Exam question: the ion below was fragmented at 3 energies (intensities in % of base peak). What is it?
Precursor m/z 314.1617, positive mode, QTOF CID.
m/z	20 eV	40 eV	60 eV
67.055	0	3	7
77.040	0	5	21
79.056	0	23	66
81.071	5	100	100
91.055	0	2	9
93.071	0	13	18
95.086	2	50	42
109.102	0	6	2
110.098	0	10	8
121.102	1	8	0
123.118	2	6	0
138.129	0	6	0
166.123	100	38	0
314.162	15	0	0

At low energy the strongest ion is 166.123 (C10H16NO+), but at high energy 81.071 (C6H9+) outgrows it.
Q: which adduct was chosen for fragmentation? [M+H]+. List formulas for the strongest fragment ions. 166.123 C10H16NO+, 110.098 C7H12N+, 95.086 C7H11+, 93.071 C7H9+, 81.071 C6H9+, 79.056 C6H7+, 77.040 C6H5+. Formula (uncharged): C16H19N5O2. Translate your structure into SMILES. O=C(c1nc(-c2cnccn2)no1)N1CCC(C2CCC2)CC1. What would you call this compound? 2-[5-(4-cyclobutylpiperidine-1-carbonyl)-1,2,4-oxadiazol-3-yl]pyrazine.
